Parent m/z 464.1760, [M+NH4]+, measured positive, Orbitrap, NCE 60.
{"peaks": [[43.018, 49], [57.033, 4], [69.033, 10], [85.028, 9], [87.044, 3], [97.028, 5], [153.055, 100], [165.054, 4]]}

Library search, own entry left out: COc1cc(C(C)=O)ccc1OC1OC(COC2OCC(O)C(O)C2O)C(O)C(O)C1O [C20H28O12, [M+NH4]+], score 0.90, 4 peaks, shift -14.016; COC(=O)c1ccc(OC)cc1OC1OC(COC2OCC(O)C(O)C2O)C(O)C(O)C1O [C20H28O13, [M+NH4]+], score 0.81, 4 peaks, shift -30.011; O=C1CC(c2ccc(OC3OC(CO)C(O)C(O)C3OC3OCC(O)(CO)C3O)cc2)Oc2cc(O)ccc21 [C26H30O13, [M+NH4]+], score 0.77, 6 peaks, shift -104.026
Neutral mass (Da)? 446.1424
Give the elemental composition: C19H26O12
Class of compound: Carbohydrates and carbohydrate conjugates
Predicted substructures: ketone; phenol; alcohol; glycoside; benzene ring
Q: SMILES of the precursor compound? CC(=O)c1ccc(OC2OCC(O)C(O)C2OC2(CO)OC(CO)C(O)C2O)c(O)c1
